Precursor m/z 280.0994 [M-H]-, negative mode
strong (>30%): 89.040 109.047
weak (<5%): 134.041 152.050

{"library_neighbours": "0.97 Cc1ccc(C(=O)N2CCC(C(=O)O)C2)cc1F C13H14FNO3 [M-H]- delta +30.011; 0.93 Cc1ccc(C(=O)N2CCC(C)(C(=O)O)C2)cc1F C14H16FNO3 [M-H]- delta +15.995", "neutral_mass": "281.1063", "formula": "C14H16FNO4", "smiles": "COC1(C(=O)O)CCN(C(=O)c2cccc(F)c2C)C1", "instrument": "Bruker timsTOF Pro 2", "collision_energy": "40 eV", "ccs": "165.7"}
